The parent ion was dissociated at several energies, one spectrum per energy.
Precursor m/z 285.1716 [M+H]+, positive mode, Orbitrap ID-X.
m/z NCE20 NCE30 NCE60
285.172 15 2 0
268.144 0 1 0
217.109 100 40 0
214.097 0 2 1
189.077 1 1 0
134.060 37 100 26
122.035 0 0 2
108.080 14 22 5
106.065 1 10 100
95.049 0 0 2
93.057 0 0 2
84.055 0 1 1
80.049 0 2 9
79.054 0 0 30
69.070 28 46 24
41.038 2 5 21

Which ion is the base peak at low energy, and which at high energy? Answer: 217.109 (C11H13N4O+) and 106.065 (C7H8N+), respectively.
- Determine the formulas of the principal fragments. 217.109 C11H13N4O+; 134.060 C8H8NO+; 108.080 C7H10N+; 106.065 C7H8N+; 69.070 C5H9+; 41.038 C3H5+
- Suggest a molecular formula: C16H20N4O
- What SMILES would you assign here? CC(C1CC1)n1cc(NC(=O)c2cc[nH]c2C2CC2)cn1
